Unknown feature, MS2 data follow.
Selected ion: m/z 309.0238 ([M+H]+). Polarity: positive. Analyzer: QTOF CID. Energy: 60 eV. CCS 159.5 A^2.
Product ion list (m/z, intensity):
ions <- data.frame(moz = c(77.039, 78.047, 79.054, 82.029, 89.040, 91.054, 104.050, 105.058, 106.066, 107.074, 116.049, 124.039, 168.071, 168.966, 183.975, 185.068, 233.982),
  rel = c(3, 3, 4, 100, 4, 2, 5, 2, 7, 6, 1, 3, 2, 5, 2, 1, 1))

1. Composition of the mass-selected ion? C13H14BrN2O2+
2. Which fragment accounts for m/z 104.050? C7H6N+
3. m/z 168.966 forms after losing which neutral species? C6H8N2O2
4. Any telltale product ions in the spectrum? 77.039 = phenyl
5. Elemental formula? C13H13BrN2O2
6. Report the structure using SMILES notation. Cc1ccc(NC(=O)c2c(C)noc2C)c(Br)c1
